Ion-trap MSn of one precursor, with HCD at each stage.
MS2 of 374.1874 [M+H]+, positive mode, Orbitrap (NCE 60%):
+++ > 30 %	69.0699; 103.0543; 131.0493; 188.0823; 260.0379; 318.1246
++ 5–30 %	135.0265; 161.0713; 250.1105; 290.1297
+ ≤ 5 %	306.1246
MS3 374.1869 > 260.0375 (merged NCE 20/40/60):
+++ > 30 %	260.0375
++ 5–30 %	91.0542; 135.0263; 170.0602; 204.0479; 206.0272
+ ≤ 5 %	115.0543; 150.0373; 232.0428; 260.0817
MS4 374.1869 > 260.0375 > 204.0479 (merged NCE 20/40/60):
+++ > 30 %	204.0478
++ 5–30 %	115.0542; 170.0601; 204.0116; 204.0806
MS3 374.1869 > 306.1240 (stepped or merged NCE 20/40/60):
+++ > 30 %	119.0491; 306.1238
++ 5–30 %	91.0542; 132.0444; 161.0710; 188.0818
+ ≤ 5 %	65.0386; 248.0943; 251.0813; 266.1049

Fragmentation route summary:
C23H24N3O2+ -(C5H8)-> C18H16N3O2+
{"formula": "C23H23N3O2", "smiles": "CC1(C)CCc2cc(-c3cc(CC#N)n(-c4ccc(OC)cc4)n3)ccc2O1"}
